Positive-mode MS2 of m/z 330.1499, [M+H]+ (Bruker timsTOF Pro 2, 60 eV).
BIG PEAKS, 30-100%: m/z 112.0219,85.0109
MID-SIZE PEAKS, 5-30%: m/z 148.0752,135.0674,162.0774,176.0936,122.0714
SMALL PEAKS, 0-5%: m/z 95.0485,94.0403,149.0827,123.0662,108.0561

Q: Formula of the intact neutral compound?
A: C15H19N7S
Q: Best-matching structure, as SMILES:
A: Cc1nc2cncc(N3CCN(Cc4scnc4C)CC3)n2n1
Q: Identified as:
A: 1-[(4-methyl-1,3-thiazol-5-yl)methyl]-4-{2-methyl-[1,2,4]triazolo[1,5-a]pyrazin-5-yl}piperazine
